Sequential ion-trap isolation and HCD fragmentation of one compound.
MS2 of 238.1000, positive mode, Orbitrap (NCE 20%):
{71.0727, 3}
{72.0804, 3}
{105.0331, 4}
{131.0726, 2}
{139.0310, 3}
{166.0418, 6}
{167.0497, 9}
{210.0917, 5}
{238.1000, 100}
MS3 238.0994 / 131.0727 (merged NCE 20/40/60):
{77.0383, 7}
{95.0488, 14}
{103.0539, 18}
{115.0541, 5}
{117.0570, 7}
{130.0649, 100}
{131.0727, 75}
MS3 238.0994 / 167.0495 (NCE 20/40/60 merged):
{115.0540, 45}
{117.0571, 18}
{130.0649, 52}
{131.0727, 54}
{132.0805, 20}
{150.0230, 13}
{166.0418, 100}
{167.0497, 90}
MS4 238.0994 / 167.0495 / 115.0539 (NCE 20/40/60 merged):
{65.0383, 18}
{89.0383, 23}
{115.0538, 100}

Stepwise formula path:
C13H17ClNO+, minus C4H8ClO gives C9H9N+
- Adduct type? [M+H-H2O]+
- Formula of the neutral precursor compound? C13H18ClNO2
- What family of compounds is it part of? Organoheterocyclic compounds > Oxazinanes
- Best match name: Radafaxine
- Suggested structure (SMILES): CC1NC(C)(C)COC1(O)c1cccc(Cl)c1
